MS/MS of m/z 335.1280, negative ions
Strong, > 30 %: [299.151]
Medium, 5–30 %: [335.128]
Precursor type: [M+Cl]-
Provide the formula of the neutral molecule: C16H20N4O2
Which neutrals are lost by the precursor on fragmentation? ClH (hydrogen chloride) to 299.151
Structure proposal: C(C(=O)Nc1cccc(C(C)=O)c1)C(C)n1nc(C)nc1C
Common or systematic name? N-(3-acetylphenyl)-3-(3,5-dimethyl-1H-1,2,4-triazol-1-yl)butanamide
Instrument: Orbitrap ID-X
Collision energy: NCE 15
